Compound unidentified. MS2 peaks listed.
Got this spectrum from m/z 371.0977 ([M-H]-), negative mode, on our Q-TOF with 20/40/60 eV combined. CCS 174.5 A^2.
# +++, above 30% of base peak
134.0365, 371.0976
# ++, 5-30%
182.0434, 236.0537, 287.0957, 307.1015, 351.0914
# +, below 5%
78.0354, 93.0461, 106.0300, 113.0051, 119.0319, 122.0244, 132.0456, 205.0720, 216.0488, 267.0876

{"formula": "C15H15F3N4O4", "smiles": "O=C(O)C1CN(C(=O)CCn2nc3ccccn3c2=O)CC1C(F)(F)F"}
